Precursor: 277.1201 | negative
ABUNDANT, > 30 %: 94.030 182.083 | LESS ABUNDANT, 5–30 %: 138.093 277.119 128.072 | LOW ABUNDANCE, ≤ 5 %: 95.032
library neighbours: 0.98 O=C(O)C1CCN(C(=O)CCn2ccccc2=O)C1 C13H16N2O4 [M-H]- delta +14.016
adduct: [M-H]-
formula: C14H18N2O4
groups: carboxylic acid; amide; pyridine; piperidine
smiles: O=C(O)C1CCCN(C(=O)CCn2ccccc2=O)C1
instrument: Bruker timsTOF Pro 2
collision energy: stepped 20/40/60 eV
ccs: 173.3
